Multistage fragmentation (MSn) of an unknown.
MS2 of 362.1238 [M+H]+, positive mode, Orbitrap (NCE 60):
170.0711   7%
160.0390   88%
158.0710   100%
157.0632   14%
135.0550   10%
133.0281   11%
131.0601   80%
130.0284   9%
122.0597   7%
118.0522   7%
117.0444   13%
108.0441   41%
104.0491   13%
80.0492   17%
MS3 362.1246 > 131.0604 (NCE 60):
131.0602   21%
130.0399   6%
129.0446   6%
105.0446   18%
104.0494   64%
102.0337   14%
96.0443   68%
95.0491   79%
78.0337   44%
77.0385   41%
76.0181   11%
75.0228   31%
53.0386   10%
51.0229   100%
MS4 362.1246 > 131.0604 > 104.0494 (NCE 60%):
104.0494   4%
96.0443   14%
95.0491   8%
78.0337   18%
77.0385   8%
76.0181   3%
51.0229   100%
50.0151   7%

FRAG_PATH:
C19H16N5O3+ -(C11H9N3O3)-> C8H7N2+ -(CHN)-> C7H6N+
1. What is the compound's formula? C19H15N5O3
2. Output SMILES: c1ccc2c(c1)C(=O)N(CC(=O)NCc1cccnc1-n1ccnc1)C2=O
